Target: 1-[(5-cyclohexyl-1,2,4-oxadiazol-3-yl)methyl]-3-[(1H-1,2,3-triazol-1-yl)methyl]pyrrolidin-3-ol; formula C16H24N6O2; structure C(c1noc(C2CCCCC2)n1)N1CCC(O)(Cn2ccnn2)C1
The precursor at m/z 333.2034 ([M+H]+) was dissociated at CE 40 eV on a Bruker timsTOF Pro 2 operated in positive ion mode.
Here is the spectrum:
181.109 [1.00] [C8H13N4O+] 96.081 [0.94] [C6H10N+] 112.076 [0.61] [C6H10NO+] 82.065 [0.33] [C5H8N+] 98.060 [0.22] [C5H8NO+] 84.044 [0.19] [C4H6NO+] 163.099 [0.18] [C8H11N4+]
